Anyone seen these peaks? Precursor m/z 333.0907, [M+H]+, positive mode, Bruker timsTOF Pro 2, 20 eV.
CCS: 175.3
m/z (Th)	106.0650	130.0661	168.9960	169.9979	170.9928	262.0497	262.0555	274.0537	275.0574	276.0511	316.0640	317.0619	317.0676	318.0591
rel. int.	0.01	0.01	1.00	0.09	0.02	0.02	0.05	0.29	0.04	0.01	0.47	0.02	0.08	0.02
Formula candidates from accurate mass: C16H16N2O4S (+1.0 ppm), C8H16Cl2F2N8 (-2.7 ppm), C13H20N2O4S2 (-9.1 ppm), C19H18ClFS (+9.8 ppm); 86 CHNOPSFCl formulas within 10 ppm
Assigned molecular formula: C16H16N2O4S
Can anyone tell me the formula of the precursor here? C16H17N2O4S+
Which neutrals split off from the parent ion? H3N (ammonia) to 316.0640
Give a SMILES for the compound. C(=O)(c1ccc(C(=O)OC)s1)N(CCC(N)=O)c1ccccc1
